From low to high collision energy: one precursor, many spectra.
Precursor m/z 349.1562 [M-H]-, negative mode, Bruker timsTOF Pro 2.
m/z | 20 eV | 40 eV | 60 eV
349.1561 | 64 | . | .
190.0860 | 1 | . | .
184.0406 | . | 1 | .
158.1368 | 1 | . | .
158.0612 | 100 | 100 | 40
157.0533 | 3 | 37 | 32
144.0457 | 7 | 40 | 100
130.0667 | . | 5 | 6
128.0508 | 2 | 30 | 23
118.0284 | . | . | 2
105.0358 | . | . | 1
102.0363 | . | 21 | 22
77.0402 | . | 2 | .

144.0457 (C9H6NO-) becomes the base peak at high energy, while 158.0612 (C10H8NO-) holds that role at low energy.
fragments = 158.0612 C10H8NO-, 157.0533 C10H7NO-, 144.0457 C9H6NO-, 128.0508 C9H6N-
formula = C21H22N2O3
smiles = CCOc1ccc(C(C)NC(=O)Cn2ccc(=O)c3ccccc32)cc1
